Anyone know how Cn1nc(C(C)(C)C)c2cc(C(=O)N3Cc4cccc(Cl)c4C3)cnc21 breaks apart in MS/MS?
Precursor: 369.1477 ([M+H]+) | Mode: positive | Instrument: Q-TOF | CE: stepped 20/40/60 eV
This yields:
s (above 30% of base peak) at m/z 369.1490 / 216.1138 / 218.1294 / 173.0953.
m (5-30%) at m/z 180.0216 / 117.0579 / 152.0269 / 162.0667.
w (below 5%) at m/z 203.1056 / 188.0826 / 202.0981 / 134.0716.
CCS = 196.7
